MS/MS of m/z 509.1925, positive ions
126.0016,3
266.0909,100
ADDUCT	[2M+Na]+
NEUTRAL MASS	243.1008
FORMULA	C13H13N3O2
FRAGMENTS	266.0909 C13H13N3NaO2+
SMILES	O=c1[nH]cccc1-c1noc(CC2C=CCC2)n1
INSTRUMENT	Bruker timsTOF Pro 2
COLLISION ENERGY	60 eV
CCS	227.0
